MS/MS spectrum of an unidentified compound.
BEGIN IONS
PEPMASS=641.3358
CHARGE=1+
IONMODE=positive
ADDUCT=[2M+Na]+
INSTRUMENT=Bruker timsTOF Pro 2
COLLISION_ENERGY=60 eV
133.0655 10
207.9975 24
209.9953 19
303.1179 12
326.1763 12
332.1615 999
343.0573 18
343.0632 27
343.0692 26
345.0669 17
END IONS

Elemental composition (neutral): C20H23NO2. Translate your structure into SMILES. CCOc1cccc(C2CC2NC(=O)c2ccc(C)c(C)c2)c1.
